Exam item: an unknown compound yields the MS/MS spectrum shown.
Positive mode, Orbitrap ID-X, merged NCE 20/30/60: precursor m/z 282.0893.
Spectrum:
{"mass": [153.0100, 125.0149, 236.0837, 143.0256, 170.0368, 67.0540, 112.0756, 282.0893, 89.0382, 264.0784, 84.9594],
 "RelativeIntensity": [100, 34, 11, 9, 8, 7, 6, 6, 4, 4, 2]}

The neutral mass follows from [M+H]+ as 282.0893 - 1.0073 = 281.0820 Da.
Taking C14H16ClNO3 from the 17 candidates at 5 ppm (+0.5 ppm error, RDBE 7).
Interpreting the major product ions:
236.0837 C13H15ClNO+, loss of formic acid (or H2O + CO) (CH2O2)
170.0368 C8H9ClNO+, loss of C6H8O2
153.0100 C8H6ClO+, loss of C6H11NO2
125.0149 C7H6Cl+, loss of C7H11NO3; chlorobenzyl
67.0540 C5H7+, loss of C9H10ClNO3
Parts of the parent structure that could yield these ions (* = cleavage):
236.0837 *C1CCC(NC(=O)c2ccc(C)c(Cl)c2)C1
170.0368 *NC(=O)c1ccc(C)c(Cl)c1
153.0100 *C(=O)c1ccc(C)c(Cl)c1
125.0149 *c1ccc(C)c(Cl)c1
Our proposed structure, Cc1ccc(C(=O)NC2CCC(C(=O)O)C2)cc1Cl, matches the formula C14H16ClNO3.
